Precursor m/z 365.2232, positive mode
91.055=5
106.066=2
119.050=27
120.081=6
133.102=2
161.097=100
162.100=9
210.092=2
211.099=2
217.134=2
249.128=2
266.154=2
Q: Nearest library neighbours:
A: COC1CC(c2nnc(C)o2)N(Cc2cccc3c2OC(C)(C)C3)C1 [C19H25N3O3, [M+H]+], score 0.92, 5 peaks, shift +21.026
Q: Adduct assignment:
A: [M+H]+
Q: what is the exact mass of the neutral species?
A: 364.2151
Q: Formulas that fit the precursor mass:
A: C15H30ClFN6O (+1.5 ppm), C23H28N2O2 (+2.3 ppm), C13H32N8S2 (-8.8 ppm); 33 CHNOPSFCl formulas within 10 ppm
Q: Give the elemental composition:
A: C23H28N2O2
Q: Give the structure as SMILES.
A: CC1(C)Cc2cccc(CNc3cccc(CN4CCCCC4=O)c3)c2O1
Q: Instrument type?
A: Bruker timsTOF Pro 2
Q: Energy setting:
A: 40 eV
Q: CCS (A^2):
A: 188.5
